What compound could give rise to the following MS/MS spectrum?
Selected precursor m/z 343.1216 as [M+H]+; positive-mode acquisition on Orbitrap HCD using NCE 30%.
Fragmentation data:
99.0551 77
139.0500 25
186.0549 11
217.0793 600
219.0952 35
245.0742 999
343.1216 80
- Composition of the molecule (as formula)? C17H18N4O2S
- Tentative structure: Cc1cc(NC(=O)CSc2nc3c(cc2C#N)CCCCC3)no1
- Compound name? 2-[(3-cyano-6,7,8,9-tetrahydro-5H-cyclohepta[b]pyridin-2-yl)sulfanyl]-N-(5-methyl-1,2-oxazol-3-yl)acetamide
